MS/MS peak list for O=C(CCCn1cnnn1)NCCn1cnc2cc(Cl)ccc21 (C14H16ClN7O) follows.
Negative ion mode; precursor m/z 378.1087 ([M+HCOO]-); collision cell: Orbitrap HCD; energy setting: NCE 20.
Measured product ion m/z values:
Masse 61.988, Int. 12.9; Masse 69.020, Int. 25.9 CHN4-; Masse 126.066, Int. 2.3; Masse 151.006, Int. 84.9; Masse 219.043, Int. 3.0; Masse 304.096, Int. 100.0; Masse 332.102, Int. 36.9 C14H15ClN7O-
